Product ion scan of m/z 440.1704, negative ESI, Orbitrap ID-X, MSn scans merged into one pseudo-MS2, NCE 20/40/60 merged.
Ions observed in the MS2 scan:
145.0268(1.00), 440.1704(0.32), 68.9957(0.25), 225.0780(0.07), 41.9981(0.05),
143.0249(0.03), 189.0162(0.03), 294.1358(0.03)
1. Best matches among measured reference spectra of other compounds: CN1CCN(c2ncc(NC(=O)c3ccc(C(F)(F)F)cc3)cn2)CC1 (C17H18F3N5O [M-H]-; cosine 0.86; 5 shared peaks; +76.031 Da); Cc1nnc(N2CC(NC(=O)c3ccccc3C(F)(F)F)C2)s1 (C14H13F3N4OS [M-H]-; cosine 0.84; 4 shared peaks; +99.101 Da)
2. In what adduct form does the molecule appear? [M-H]-
3. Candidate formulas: C23H22F3N5O (+0.1 ppm), C19H34Cl2FN3OS (-1.6 ppm), C11H26F3N7O8 (-4.1 ppm), C18H25F2N7O2S (+4.1 ppm); 78 CHNOPSFCl formulas within 5 ppm
4. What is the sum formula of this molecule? C23H22F3N5O
5. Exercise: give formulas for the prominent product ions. 294.1358 C16H16N5O-; 225.0780 C12H9N4O-; 145.0268 C7H4F3-; 68.9957 CF3-; 41.9981 CNO-
6. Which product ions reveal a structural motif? 41.9981 = cyanate
7. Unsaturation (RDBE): 14
8. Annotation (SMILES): CN1CCN(c2ccc(-c3cccc(NC(=O)c4ccc(C(F)(F)F)cc4)c3)nn2)CC1
